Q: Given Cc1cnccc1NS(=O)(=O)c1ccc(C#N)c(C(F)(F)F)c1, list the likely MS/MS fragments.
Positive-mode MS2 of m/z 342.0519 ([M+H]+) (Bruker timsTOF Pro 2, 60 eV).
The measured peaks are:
dominant, >30%: 80.0495 [C5H6N+], 108.0684 [C6H8N2+] | intermediate, 5-30%: 79.0418 [C5H5N+], 81.0574, 93.0450 [C5H5N2+], 107.0606 [C6H7N2+]
CCS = 179.2
